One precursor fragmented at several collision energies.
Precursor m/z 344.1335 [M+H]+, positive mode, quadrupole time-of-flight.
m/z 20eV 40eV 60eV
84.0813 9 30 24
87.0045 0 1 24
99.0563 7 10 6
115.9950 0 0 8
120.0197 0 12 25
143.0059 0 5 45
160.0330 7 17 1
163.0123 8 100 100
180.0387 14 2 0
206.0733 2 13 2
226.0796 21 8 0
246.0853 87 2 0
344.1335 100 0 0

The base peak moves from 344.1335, C14H17F3N5O2+, at the lowest energy to 163.0123, C5H2F3N2O+, at the highest.
Q: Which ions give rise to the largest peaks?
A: 246.0853 C10H11F3N3O+; 180.0387 C5H5F3N3O+; 163.0123 C5H2F3N2O+; 120.0197 C5H2N3O+; 84.0813 C5H10N+
Q: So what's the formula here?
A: C14H16F3N5O2
Q: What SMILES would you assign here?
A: Cn1cc(OC2CCCC2NC(=O)c2[nH]ncc2C(F)(F)F)cn1
